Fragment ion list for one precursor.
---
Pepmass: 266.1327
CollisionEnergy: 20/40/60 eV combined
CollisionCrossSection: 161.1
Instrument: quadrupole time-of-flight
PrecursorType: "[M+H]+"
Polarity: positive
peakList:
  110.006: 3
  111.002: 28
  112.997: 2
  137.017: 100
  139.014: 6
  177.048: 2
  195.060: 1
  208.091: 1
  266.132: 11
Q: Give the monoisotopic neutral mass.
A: 265.1249
Q: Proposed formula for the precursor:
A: C13H20N3OS+
Q: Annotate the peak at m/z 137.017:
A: C6H5N2S+
Q: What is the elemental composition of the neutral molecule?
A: C13H19N3OS
Q: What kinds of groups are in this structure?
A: alcohol; tertiary amine; imidazole; thiazole
Q: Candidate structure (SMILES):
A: OCCCCN(Cc1cn2ccsc2n1)C1CC1
